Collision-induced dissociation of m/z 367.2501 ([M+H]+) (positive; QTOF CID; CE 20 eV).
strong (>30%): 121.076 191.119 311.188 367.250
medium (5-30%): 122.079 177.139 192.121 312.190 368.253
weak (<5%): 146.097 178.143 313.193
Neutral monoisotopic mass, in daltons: 366.2420
Which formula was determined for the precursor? C22H31N4O+
Formula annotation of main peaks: 311.188 C18H23N4O+; 191.119 C11H15N2O+; 121.076 C7H9N2+
m/z 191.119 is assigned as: C11H15N2O+
Precursor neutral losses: C4H8 (butene) to 311.188
Which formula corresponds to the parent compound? C22H30N4O
How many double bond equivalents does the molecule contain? 10
Which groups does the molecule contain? amide, aniline nitrogen, benzene ring, pyrazole
Candidate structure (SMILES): CC(C)(C)n1ncc2c1CCCC2NC(=O)CN1CCCc2ccccc21
